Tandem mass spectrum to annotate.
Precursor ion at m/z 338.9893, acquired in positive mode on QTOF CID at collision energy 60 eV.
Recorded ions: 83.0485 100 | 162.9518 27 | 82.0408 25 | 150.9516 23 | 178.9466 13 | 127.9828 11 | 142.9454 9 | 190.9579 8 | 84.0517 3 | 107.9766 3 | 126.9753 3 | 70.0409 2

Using [M+H]+, the arithmetic 338.9893 - 1.0073 gives 337.9820 Da for M.
Taking C10H9Cl2FN4O2S from the 117 candidates at 10 ppm (+3.8 ppm error, RDBE 7).
Interpretation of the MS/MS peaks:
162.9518 C6H2Cl2F+, loss of C4H8N4O2S
142.9454 C6HCl2+, loss of C4H9FN4O2S
127.9828 C6H2ClF+, loss of C4H8ClN4O2S
Proposed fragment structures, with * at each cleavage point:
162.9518 *c1c(Cl)cc(F)cc1Cl
142.9454 *c1cc(Cl)c(*)c(Cl)c1
Answer: C10H9Cl2FN4O2S, CN(Cc1nnc[nH]1)S(=O)(=O)c1c(Cl)cc(F)cc1Cl
